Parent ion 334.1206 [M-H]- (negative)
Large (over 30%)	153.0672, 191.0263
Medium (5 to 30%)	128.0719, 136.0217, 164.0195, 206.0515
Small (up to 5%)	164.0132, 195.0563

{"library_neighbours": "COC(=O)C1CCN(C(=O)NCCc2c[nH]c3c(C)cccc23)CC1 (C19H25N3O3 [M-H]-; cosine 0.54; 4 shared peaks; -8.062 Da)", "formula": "C16H18FN3O4", "fragments": "153.0672 C7H9N2O2-; 136.0217 C7H3FNO-", "rdbe": "9", "smiles": "COc1ccc(C(=O)NCc2nnc(C3CCCOC3)o2)cc1F", "instrument": "Bruker timsTOF Pro 2", "collision_energy": "40 eV", "ccs": "186.8"}
